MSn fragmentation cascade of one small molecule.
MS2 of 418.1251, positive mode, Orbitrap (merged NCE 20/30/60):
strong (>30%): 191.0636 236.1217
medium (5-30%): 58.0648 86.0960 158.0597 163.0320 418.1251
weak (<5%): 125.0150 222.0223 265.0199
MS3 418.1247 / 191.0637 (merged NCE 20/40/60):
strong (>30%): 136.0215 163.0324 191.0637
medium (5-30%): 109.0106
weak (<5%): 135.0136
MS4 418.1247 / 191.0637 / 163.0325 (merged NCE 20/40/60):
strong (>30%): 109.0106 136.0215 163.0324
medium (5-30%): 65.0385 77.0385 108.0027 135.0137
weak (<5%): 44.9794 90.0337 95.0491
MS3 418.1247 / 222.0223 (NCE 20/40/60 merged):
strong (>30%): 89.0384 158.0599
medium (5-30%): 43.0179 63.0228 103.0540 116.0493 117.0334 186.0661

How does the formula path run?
C20H24N3O3S2+, minus C10H13NO3S gives C10H11N2S+, minus C2H4 gives C8H7N2S+
C20H24N3O3S2+, minus C10H16N2S gives C10H8NO3S+
adduct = [M+H]+
formula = C20H23N3O3S2
smiles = CN(C)CCCN(C(=O)CS(=O)(=O)c1ccccc1)c1nc2ccccc2s1
